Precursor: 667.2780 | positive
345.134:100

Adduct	[2M+Na]+
Formula	C15H19FN4O3
Instrument	Bruker timsTOF Pro 2
Collision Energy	20 eV
Ccs	238.4
